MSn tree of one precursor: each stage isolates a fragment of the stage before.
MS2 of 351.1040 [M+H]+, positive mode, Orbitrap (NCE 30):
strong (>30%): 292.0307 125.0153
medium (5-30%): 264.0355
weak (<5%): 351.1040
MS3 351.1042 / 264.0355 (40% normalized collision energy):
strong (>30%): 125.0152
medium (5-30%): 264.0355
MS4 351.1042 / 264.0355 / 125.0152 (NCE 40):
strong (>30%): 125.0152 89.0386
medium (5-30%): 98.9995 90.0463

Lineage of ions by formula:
C16H20ClN4OS+, minus C4H9NO gives C12H11ClN3S+, minus C5H5N3S gives C7H6Cl+
1. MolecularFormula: C16H19ClN4OS
2. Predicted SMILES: CCCNC(=O)CSc1cc(NCc2ccc(Cl)cc2)ncn1
